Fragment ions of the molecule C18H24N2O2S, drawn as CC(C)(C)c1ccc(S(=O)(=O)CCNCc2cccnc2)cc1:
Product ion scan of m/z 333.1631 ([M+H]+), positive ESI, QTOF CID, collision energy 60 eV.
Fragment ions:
65.039	20
67.054	2
78.034	2	C5H4N+
79.042	11	C5H5N+
80.049	11	C5H6N+
91.054	4
92.050	100	C6H6N+
94.065	32	C6H8N+
105.070	3
106.066	10	C7H8N+
107.061	14	C6H7N2+
107.072	5
118.065	4	C8H8N+
120.081	4	C8H10N+
135.092	3	C8H11N2+
